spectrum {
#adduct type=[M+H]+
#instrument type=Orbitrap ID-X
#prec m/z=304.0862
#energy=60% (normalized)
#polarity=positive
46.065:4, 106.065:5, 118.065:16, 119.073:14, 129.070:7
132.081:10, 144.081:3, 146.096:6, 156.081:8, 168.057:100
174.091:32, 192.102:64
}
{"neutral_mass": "303.0793", "precursor_ion": "C14H20Cl2NO2+", "fragments": "192.102 C11H14NO2+; 174.091 C11H12NO+; 168.057 C9H11ClN+", "formula": "C14H19Cl2NO2", "rdbe": "5", "class": "Organonitrogen compounds / Nitrogen mustard compounds", "groups": "carboxylic acid, aniline nitrogen, benzene ring", "smiles": "C(=O)(O)CCCc1ccc(N(CCCl)CCCl)cc1", "name": "chlorambucil"}
